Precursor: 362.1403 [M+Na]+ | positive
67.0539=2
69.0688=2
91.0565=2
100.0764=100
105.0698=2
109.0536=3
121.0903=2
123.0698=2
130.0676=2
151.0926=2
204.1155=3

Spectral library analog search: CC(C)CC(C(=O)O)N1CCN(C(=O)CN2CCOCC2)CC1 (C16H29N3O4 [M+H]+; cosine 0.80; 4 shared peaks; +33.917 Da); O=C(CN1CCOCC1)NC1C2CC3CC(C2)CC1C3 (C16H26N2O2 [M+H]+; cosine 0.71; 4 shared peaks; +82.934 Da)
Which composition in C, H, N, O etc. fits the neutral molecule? C17H25NO4S
Main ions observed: 204.1155 C13H16O2+, 100.0764 C5H10NO+
Substructures: amide; sulfone; benzene ring
Predicted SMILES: CC(C1CC1)N(C)C(=O)CCCOc1ccc(S(C)(=O)=O)cc1
Instrument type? Bruker timsTOF Pro 2
Which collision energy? 60 eV
CCS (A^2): 182.2
